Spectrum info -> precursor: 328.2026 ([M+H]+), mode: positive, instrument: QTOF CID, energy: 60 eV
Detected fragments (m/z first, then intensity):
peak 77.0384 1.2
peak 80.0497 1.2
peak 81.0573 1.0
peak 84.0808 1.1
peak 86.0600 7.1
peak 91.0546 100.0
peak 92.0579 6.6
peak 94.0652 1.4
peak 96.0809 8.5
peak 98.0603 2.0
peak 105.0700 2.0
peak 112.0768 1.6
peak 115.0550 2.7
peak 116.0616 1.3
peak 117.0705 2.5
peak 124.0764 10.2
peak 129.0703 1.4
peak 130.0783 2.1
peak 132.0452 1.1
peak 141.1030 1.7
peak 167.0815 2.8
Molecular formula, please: C19H25N3O2. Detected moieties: lactam, urea, benzene ring. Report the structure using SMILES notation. C1C(N2CCCC2=O)CN1C(=O)NC(CC1CC1)c1ccccc1. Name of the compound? N-(2-cyclopropyl-1-phenylethyl)-3-(2-oxopyrrolidin-1-yl)azetidine-1-carboxamide.
